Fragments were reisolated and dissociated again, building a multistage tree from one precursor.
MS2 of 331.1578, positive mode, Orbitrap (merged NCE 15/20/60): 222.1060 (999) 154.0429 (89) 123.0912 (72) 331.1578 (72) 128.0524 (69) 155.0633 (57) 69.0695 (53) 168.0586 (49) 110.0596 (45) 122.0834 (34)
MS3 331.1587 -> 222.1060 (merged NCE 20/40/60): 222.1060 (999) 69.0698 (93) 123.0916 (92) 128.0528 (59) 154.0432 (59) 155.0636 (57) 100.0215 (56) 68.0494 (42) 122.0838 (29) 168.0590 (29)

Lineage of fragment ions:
C17H23N4OS+ -(C6H7NO)-> C11H16N3S+
1. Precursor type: [M+H]+
2. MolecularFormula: C17H22N4OS
3. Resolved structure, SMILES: Cc1cnccc1OCC1CCN(c2nc(C3CC3)ns2)CC1
